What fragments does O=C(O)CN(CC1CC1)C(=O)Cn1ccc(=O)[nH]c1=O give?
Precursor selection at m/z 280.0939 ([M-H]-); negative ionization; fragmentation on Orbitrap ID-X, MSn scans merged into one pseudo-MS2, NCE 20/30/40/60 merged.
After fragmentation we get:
Intense (30-100%): [41.998; 108.009; 111.020; 193.098; 236.104; 280.093]
Moderate (5-30%): [52.019; 70.030; 81.022; 82.030; 123.020; 126.020; 128.072; 138.043; 139.051; 151.015; 237.088; 262.083]
Faint (0-5%): [124.028; 137.036]
